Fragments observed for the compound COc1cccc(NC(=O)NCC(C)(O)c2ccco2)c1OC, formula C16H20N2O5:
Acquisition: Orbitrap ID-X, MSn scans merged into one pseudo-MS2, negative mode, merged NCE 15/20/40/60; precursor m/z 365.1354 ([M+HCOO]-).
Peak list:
big peaks [30-100%]:
41.998 [CNO-] 44.998 166.050 [C8H8NO3-]
mid-size peaks [5-30%]:
49.008 [C4H-] 67.019 [C4H3O-] 94.030 [C5H4NO-] 122.025 [C6H4NO2-] 137.048 [C7H7NO2-] 152.072 [C8H10NO2-] 319.129 [C16H19N2O5-]
small peaks [0-5%]:
41.003 [C2HO-] 98.025 [C4H4NO2-]
